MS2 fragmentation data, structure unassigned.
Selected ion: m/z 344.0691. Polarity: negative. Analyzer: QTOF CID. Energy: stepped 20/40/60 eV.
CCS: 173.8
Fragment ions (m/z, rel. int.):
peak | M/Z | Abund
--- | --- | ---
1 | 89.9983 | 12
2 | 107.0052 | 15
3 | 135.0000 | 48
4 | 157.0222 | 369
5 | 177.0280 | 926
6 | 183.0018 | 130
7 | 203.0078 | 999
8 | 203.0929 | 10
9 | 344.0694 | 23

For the [M-H]- case the neutral comes to 344.0691 + 1.0073 = 345.0764 Da.
Formula: C14H14F3N3O2S, +1.4 ppm, RDBE 8 (one of 97 candidates at 10 ppm).
Top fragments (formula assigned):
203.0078 C7H2F3N2O2-, loss of C7H11NS
177.0280 C6H4F3N2O-, loss of C8H9NOS
157.0222 C6H3F2N2O-, loss of C8H10FNOS
With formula C14H14F3N3O2S, the structure that explains the spectrum is CC(Cc1ccsc1)NC(=O)Nc1cc(C(F)(F)F)c[nH]c1=O.
